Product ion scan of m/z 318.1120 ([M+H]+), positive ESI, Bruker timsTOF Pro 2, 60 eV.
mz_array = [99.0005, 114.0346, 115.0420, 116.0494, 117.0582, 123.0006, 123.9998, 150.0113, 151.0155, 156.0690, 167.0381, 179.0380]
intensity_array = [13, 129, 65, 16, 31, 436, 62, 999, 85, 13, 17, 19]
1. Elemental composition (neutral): C15H16ClN5O
2. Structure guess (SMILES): N#Cc1cc(Cl)ccc1CN1CCC(O)(Cn2ccnn2)C1
